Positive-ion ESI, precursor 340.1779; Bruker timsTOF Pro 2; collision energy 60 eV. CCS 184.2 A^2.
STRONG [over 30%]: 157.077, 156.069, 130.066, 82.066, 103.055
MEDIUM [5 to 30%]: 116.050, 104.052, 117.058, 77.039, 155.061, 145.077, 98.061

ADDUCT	[M+H]+
FORMULA	C18H21N5O2
DIAGNOSTIC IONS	77.039 = phenyl
RDBE	11
GROUPS	alcohol, tertiary amine, benzene ring, pyrrolidine, imidazole, pyrazole
SMILES	Cn1cc(OC2CN(Cc3nccn3-c3ccccc3)CC2O)cn1
NAME	(3R,4R)-4-[(1-methyl-1H-pyrazol-4-yl)oxy]-1-[(1-phenyl-1H-imidazol-2-yl)methyl]pyrrolidin-3-ol
